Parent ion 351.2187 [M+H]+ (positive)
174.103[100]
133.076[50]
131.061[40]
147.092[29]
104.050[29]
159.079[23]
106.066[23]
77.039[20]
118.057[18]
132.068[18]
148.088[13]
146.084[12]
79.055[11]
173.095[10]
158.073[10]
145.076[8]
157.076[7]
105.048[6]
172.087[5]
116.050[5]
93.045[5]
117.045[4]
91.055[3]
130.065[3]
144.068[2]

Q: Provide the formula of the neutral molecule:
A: C21H26N4O
Q: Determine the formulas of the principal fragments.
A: 174.103 C10H12N3+; 133.076 C8H9N2+; 131.061 C8H7N2+
Q: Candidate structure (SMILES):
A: Cc1cc(C)c(C#N)c(N(C)CC2OCCN(C)C2c2ccccc2)n1
Q: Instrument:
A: Bruker timsTOF Pro 2
Q: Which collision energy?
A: 60 eV
Q: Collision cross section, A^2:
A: 184.1
